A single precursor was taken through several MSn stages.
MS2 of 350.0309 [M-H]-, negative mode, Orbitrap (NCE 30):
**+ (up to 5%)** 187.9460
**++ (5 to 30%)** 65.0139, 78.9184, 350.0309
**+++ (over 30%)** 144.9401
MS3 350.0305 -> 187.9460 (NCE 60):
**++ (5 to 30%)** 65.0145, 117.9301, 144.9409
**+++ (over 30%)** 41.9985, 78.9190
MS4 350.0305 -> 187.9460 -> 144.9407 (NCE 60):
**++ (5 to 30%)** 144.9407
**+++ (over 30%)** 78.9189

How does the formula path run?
C15H14BrFN3O- -(C11H11F)-> C4H3BrN3O- -(CHNO)-> C3H2BrN2-
Provide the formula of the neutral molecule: C15H15BrFN3O
Structure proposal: O=C(c1[nH]ncc1Br)N1CCCC1Cc1cccc(F)c1
